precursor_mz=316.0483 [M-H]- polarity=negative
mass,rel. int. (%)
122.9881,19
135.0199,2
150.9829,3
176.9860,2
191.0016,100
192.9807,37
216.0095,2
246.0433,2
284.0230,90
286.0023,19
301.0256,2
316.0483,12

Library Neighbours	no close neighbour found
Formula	C15H12ClN3O3
Precursor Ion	C15H11ClN3O3-
Fragments	286.0023 C13H5ClN3O3-; 284.0230 C14H7ClN3O2-
Smiles	c12cccnc1nc(-c1cc(Cl)c(OC)c(NC(C)=O)c1)o2
Instrument	Orbitrap ID-X, MSn scans merged into one pseudo-MS2
Collision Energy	NCE 20/30/40/60 merged
